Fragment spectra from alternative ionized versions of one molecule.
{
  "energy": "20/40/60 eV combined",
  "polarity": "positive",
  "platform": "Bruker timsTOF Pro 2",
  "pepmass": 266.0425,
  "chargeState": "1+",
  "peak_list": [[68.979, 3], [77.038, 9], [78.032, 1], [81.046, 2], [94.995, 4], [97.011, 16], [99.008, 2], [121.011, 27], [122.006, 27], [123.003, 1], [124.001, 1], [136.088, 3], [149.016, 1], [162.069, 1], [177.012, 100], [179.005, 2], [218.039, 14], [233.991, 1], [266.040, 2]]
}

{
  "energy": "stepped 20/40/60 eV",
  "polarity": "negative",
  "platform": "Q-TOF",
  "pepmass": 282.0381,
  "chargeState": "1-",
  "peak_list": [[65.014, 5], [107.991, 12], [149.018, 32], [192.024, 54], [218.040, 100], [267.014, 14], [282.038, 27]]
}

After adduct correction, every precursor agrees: 283.0458 from 266.0425 as [M+H-H2O]+; 283.0454 from 282.0381 as [M-H]-.
Question: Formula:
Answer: C11H13N3O2S2
Question: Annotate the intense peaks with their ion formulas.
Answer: from the [M+H-H2O]+ precursor, 218.039 C10H8N3OS+; 177.012 C8H5N2OS+
Question: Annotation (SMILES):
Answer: CS(=O)CCNC(=O)c1cc(-c2cccs2)n[nH]1
Question: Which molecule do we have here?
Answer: N-(2-methanesulfinylethyl)-3-(thiophen-2-yl)-1H-pyrazole-5-carboxamide
